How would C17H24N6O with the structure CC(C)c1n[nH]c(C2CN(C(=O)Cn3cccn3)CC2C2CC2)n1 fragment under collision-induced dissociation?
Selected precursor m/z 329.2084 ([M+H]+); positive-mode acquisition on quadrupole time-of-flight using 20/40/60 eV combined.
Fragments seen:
above 30% of base peak: 329.2090 [C17H25N6O+] | 5-30%: 81.0453 [C4H5N2+] / 112.0876 [C5H10N3+] / 192.1503 [C11H18N3+] / 221.1765 [C12H21N4+] / 261.1718 [C14H21N4O+] | below 5%: 233.1769 [C13H21N4+]
